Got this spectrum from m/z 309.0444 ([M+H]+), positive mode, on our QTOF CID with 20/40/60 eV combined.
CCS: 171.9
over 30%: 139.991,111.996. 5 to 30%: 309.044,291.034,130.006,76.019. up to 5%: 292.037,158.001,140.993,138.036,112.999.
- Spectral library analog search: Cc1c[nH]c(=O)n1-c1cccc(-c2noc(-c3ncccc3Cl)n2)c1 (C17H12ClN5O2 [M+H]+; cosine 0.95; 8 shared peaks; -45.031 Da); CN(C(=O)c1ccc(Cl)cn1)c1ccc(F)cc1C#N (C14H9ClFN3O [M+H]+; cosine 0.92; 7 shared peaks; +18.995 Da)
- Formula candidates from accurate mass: C14H10ClFN2O3 (+2.4 ppm), C12H9FN4O3S (-2.6 ppm), C10H9ClN8S (+3.8 ppm); 87 CHNOPSFCl formulas within 10 ppm
- Formula: C14H10ClFN2O3
- Groups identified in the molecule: ester; amide; methoxy; benzene ring; pyridine; aryl fluoride; aryl chloride
- Name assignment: methyl 4-(5-chloropyridine-2-amido)-3-fluorobenzoate
- SMILES: COC(=O)c1ccc(NC(=O)c2ccc(Cl)cn2)c(F)c1
